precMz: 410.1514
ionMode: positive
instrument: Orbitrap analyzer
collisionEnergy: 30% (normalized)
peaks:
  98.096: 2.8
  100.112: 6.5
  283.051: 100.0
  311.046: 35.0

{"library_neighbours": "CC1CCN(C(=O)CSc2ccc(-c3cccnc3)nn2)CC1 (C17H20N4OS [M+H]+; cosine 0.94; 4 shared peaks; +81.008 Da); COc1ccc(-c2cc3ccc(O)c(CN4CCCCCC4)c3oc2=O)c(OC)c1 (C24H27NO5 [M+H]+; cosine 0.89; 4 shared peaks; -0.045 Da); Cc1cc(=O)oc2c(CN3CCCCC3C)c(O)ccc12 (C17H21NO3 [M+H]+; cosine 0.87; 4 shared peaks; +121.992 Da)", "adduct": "[M+H]+", "candidate_formulas": "C19H25Cl2N5O (+1.2 ppm), C20H22F3N3OS (+1.4 ppm), C13H30F2N3O3PS2 (+1.7 ppm), C19H21F2N3O5 (-2.0 ppm); 76 CHNOPSFCl formulas within 5 ppm", "formula": "C20H22F3N3OS", "fragments": "311.046 C14H10F3N2OS+; 283.051 C13H10F3N2S+; 100.112 C6H14N+", "smiles": "CC1CCCN(C(=O)C(C)Sc2nc(-c3ccccc3)cc(C(F)(F)F)n2)C1", "name": "1-(3-methylpiperidin-1-yl)-2-{[4-phenyl-6-(trifluoromethyl)pyrimidin-2-yl]sulfanyl}propan-1-one"}
